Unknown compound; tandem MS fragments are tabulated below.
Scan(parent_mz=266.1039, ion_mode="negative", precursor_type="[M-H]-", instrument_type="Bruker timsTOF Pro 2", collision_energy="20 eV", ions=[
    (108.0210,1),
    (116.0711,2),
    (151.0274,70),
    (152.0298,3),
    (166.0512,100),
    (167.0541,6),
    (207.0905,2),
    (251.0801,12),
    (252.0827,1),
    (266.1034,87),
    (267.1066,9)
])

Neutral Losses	CH3 (a methyl radical) to 251.0801
Formula	C13H17NO5
Smiles	COc1ccc(O)c(C(=O)NCC(C)(C)C(=O)O)c1
